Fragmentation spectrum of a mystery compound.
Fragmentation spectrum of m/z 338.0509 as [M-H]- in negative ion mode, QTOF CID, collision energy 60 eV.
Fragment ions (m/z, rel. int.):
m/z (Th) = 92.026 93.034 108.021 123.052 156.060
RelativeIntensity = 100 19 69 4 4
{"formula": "C15H14FNO5S", "smiles": "C(Oc1ccc(S(=O)(=O)Nc2cc(C)ccc2F)cc1)C(=O)O"}
